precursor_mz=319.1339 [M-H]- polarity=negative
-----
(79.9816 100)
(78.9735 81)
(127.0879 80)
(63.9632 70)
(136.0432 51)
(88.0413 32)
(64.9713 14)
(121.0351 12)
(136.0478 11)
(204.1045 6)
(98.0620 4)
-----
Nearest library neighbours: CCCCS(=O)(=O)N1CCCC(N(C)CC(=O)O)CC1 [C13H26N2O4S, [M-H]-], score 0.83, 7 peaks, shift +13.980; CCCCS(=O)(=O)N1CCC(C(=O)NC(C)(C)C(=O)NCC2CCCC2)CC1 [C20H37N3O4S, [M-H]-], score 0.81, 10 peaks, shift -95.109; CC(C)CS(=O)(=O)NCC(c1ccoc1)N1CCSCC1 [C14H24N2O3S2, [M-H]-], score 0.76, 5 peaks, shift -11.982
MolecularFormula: C13H24N2O5S
Precursor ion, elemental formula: C13H23N2O5S-
Present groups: carboxylic acid, amide, sulfonamide, piperidine
Compound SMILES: CCCCS(=O)(=O)N1CCC(C(=O)NCCC(=O)O)CC1
Instrument: Bruker timsTOF Pro 2
CE: 60 eV
CCS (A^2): 170.7
